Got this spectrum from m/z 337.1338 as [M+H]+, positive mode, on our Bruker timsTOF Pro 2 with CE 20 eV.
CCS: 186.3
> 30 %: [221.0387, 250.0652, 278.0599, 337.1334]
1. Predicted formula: C15H20N4O3S
2. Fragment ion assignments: 278.0599 C12H12N3O3S+; 250.0652 C11H12N3O2S+; 221.0387 C10H9N2O2S+
3. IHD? 8
4. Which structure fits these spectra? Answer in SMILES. CCN(C)C(=O)CNC(=O)c1sc(-c2c(C)noc2C)nc1C
